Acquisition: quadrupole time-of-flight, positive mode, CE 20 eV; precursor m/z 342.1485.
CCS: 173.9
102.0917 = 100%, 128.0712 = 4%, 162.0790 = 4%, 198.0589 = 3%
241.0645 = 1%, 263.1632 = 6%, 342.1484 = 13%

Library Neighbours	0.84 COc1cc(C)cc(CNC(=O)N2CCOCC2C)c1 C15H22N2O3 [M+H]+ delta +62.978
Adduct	[M+H]+
Candidate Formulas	C15H23N3O4S (+0.9 ppm), C12H21F6NO3 (-3.9 ppm), C15H24ClN5S (-8.4 ppm); 53 CHNOPSFCl formulas within 10 ppm
Formula	C15H23N3O4S
Fragments	263.1632 C14H21N3O2+, 198.0589 C9H12NO2S+, 162.0790 C9H10N2O+, 128.0712 C6H10NO2+, 102.0917 C5H12NO+
Smiles	CC1COCCN1C(=O)NCc1cccc(N(C)S(C)(=O)=O)c1
